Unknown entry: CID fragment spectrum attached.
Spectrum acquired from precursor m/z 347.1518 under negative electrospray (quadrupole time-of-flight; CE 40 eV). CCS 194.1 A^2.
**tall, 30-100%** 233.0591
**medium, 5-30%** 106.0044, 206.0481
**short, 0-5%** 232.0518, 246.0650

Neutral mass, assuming [M-H]-: 347.1518 + 1.0073 = 348.1591 Da.
Mass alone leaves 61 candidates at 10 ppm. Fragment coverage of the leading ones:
C20H20N4O2 +1.3 ppm, 100%
C13H17FN10O +5.7 ppm, 100%
C9H22F2N6O6 +6.3 ppm, 87%
Parsimony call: C20H20N4O2 (+1.3 ppm, RDBE 13) beats C13H17FN10O, which covers the fragments equally but needs more heteroatom kinds.
Explained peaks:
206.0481 C13H6N2O-, loss of C7H13N2O
106.0044 C4N3O-, loss of C16H19NO
Our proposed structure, N#Cc1nc(-c2cccc3ccccc23)oc1NCCN1CCOCC1, matches the formula C20H20N4O2.
